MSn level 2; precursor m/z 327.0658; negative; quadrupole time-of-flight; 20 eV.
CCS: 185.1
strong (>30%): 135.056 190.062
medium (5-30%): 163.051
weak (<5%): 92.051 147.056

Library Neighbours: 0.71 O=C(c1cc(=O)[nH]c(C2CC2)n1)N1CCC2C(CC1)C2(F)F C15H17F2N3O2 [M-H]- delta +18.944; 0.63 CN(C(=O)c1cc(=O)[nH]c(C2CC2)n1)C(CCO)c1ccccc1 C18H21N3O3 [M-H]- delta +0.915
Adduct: [M-H]-
Neutral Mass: 328.0727
Formula: C16H13ClN4O2
Fragments: 135.056 C7H7N2O-, 92.051 C6H6N-
Rdbe: 12
Smiles: Cc1ccc(C(=O)NCc2nc(-c3cccc(Cl)c3)no2)cn1
Name: N-{[3-(3-chlorophenyl)-1,2,4-oxadiazol-5-yl]methyl}-6-methylpyridine-3-carboxamide
